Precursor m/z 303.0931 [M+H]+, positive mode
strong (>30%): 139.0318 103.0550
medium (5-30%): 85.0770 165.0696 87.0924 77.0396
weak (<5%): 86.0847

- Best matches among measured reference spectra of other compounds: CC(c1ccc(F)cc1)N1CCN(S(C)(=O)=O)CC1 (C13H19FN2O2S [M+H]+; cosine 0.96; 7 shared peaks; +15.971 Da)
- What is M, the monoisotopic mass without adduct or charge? 302.0856
- Candidate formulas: C13H19ClN2O2S (+0.8 ppm), C12H19N2O3PS (+1.4 ppm), C11H21ClFO4P (+2.7 ppm); 53 CHNOPSFCl formulas within 10 ppm
- What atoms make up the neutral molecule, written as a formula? C13H19ClN2O2S
- Parent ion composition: C13H20ClN2O2S+
- Functional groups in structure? tertiary amine; sulfonamide; benzene ring; piperazine; aryl chloride
- In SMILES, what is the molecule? N1(S(C)(=O)=O)CCN(C(C)c2cccc(Cl)c2)CC1
- Instrument: Bruker timsTOF Pro 2
- Collision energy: 40 eV
- Collision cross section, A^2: 165.9
